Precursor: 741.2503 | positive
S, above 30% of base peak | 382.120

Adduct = [2M+Na]+
Formula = C18H21N3O3S
Instrument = Bruker timsTOF Pro 2
Collision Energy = 40 eV
Ccs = 285.9
